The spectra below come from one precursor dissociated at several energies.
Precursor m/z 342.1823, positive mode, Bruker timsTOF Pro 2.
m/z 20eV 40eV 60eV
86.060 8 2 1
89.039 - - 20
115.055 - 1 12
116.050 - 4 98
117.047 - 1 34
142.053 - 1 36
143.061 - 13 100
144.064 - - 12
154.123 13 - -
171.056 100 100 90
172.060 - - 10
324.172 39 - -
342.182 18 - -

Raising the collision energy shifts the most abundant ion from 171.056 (C10H7N2O+) to 143.061 (C9H7N2+).
1. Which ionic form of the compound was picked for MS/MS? [M+H]+
2. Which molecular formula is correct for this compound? C19H23N3O3
3. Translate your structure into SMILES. O=C(c1ccc(-n2cccn2)cc1)N1CCOCC1C1CCCC1O
